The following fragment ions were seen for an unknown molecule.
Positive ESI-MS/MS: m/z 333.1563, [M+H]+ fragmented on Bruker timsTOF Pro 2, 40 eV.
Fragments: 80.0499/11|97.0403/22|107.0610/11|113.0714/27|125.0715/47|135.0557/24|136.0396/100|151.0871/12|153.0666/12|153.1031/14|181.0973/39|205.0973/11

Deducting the [M+H]+ adduct from the precursor gives 333.1563 - 1.0073 = 332.1490 Da.
10 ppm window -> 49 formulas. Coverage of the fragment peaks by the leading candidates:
C16H20N4O4 +1.7 ppm, 100%
C11H21ClN8O2 +4.3 ppm, 100%
C10H21N8O3P +4.8 ppm, 100%
C15H23F2N2O2P +7.5 ppm, 100%
Rather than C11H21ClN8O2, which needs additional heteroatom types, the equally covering C16H20N4O4 is selected (+1.7 ppm, RDBE 9).
Reading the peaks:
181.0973 C9H13N2O2+, loss of C7H8N2O2
136.0396 C7H6NO2+, loss of C9H15N3O2
135.0557 C7H7N2O+, loss of C9H14N2O3
125.0715 C6H9N2O+, loss of C10H12N2O3
113.0714 C5H9N2O+, loss of C11H12N2O3
Formula C16H20N4O4 - structure CCn1cc(OC2COCC2NC(=O)c2cc(C3CC3)on2)cn1.
